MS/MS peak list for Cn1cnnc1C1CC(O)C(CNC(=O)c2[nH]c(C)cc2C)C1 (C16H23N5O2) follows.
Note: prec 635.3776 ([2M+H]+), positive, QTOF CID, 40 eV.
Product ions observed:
96.082 4 <C6H10N+>
122.060 13 <C7H8NO+>
162.104 5 <C9H12N3+>
179.129 12 <C9H15N4+>
197.140 63 <C9H17N4O+>
223.119 38 <C10H15N4O2+>
300.185 7 <C16H22N5O+>
318.193 100 <C16H24N5O2+>
